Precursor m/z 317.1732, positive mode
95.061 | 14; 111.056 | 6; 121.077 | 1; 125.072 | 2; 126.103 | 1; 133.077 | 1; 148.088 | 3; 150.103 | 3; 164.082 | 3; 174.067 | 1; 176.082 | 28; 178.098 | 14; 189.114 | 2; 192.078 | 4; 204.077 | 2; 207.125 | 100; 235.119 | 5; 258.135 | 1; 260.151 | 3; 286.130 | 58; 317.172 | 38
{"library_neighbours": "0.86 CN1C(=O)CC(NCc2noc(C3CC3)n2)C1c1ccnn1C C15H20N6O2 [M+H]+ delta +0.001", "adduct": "[M+H]+", "candidate_formulas": "C9H22F2N6O4 (-3.6 ppm), C15H20N6O2 (+3.6 ppm), C17H26F2OS (-4.2 ppm), C19H24O4 (-4.9 ppm), C14H27F3O2S (-7.8 ppm); 30 CHNOPSFCl formulas within 10 ppm", "formula": "C15H20N6O2", "smiles": "CN1C(=O)CC(NCc2nc(C3CC3)no2)C1c1ccnn1C", "instrument": "Bruker timsTOF Pro 2", "collision_energy": "20 eV", "ccs": "174.8"}
